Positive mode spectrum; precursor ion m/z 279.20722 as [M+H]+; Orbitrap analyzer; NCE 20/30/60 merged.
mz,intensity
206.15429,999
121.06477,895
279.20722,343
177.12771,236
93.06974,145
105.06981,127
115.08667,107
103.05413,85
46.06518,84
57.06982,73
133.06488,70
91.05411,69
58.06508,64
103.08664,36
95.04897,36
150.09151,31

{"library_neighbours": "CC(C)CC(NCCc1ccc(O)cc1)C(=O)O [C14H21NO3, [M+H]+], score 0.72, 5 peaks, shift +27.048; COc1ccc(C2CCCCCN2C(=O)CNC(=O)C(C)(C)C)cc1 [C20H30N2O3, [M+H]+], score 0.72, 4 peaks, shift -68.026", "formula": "C16H26N2O2", "rdbe": "5", "groups": "amide; secondary amine; benzene ring", "smiles": "c1(OCCCC)cccc(CCNCC(=O)N(C)C)c1", "name": "Evenamide"}
